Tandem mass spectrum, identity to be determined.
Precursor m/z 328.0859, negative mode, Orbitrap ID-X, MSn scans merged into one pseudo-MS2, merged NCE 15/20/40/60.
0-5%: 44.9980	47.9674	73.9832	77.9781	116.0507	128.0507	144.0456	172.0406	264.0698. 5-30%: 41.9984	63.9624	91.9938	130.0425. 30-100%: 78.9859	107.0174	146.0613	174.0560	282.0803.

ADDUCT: [M+HCOO]-
NEUTRAL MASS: 283.0878
PRECURSOR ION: C14H18NO6S-
FRAGMENTS: 282.0803 C13H16NO4S-; 174.0560 C10H8NO2-; 146.0613 C9H8NO-; 107.0174 C3H7O2S-; 78.9859 CH3O2S-
DIAGNOSTIC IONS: 41.9984 = cyanate
FORMULA: C13H17NO4S
SMILES: CC(C(=O)NC1c2ccccc2CC1O)S(C)(=O)=O
